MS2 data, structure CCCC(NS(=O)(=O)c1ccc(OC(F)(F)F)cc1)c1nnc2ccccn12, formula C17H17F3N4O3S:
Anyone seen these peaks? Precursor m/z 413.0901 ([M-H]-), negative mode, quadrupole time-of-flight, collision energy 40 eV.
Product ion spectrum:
84.991 <13> [CF3O-]  91.030 <9>  118.041 <100> [C6H4N3-]  161.022 <8> [C7H4F3O-]  224.984 <36> [C7H4F3O3S-]  294.041 <90> [C11H11F3NO3S-]  413.088 <5> [C17H16F3N4O3S-].
